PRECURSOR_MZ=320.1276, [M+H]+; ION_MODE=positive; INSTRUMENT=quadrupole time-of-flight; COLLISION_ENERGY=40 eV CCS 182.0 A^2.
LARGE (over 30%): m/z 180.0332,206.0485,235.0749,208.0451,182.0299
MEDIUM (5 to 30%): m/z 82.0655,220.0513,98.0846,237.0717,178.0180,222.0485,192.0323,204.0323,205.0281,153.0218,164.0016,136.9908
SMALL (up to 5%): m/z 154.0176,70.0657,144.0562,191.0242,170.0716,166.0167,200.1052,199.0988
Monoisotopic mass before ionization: 319.1200. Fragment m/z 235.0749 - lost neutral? C4H7NO. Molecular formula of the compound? C15H18ClN5O. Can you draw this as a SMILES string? C=CCNC(=O)CN1CCN(c2ncc(C#N)cc2Cl)CC1. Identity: 2-[4-(3-chloro-5-cyanopyridin-2-yl)piperazin-1-yl]-N-(prop-2-en-1-yl)acetamide.
